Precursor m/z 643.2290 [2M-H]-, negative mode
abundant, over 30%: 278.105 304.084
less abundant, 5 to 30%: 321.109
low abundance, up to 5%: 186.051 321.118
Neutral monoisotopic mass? 322.1178
Chemical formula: C16H14N6O2
Elemental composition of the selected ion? C32H27N12O4-
Which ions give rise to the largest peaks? 304.084 C16H10N5O2-, 278.105 C15H12N5O-
SMILES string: NC(=O)Nc1cccc(C(=O)Nc2cccc(-c3nnc[nH]3)c2)c1
Which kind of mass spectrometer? Bruker timsTOF Pro 2
Energy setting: 40 eV
Collision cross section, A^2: 241.9
